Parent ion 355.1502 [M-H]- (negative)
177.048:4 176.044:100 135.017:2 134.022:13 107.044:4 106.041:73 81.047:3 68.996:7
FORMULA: C15H19F3N6O
GROUPS: alcohol; pyrimidine; trifluoromethyl
SMILES: C1(CNc2nc(C)cc(C(F)(F)F)n2)CC(c2nncn2C)CC1O
INSTRUMENT: Bruker timsTOF Pro 2
COLLISION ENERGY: 60 eV
CCS: 179.0
